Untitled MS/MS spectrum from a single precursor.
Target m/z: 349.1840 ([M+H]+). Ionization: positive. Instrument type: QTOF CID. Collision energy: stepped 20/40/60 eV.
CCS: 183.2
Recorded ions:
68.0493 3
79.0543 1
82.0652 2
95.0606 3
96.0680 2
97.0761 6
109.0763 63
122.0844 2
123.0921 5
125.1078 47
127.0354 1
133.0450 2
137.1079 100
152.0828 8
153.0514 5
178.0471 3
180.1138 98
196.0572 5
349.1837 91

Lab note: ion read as [M+H]+, so M = 349.1840 - 1.0073 = 348.1767 Da.
Mass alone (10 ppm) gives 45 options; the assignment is C18H22F2N4O, error +1.6 ppm, RDBE 9.
Explained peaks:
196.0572 C10H8F2NO+, loss of C8H15N3
180.1138 C9H14N3O+, loss of C9H9F2N
152.0828 C7H10N3O+, loss of C11H13F2N
125.1078 C7H13N2+, loss of C11H10F2N2O
123.0921 C7H11N2+, loss of C11H12F2N2O
109.0763 C6H9N2+, loss of C12H14F2N2O
97.0761 C5H9N2+, loss of C13H14F2N2O
Hence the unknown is c1c(F)cc2c(c1F)CCN(C(=O)NCc1c(C)nn(CC)c1C)C2, corresponding to C18H22F2N4O.
